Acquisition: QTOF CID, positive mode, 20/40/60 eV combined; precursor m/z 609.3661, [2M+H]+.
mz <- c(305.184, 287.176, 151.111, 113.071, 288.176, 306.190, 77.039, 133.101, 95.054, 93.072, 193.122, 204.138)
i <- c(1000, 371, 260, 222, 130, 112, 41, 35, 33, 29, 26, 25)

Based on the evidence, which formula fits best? C17H24N2O3. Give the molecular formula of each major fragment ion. 287.176 C17H23N2O2+, 151.111 C10H15O+, 113.071 C5H9N2O+. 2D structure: Cc1noc(C)c1NC(=O)CC12CC3CC(CC(O)(C3)C1)C2. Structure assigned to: N-(3,5-dimethyl-1,2-oxazol-4-yl)-2-(3-hydroxyadamantan-1-yl)acetamide.
